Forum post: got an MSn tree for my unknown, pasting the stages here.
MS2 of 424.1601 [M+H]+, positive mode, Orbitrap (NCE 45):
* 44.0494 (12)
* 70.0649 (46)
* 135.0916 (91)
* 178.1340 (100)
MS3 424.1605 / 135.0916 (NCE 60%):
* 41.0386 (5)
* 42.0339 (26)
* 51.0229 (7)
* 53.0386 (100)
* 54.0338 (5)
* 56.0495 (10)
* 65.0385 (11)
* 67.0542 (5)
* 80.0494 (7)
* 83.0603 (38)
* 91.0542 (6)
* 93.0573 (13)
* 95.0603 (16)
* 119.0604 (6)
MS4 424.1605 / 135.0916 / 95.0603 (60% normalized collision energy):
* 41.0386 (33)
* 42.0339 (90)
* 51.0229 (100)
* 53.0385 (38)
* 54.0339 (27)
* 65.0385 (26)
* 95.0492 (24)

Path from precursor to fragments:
C22H23FN5OS+, minus C14H12FN3OS gives C8H11N2+, minus C3H4 gives C5H7N2+
Which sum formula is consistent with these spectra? C22H22FN5OS. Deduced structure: Cc1[nH]ncc1C1CCN(Cc2nc3cc(-c4ccc(F)cc4)sc3c(=O)[nH]2)CC1.
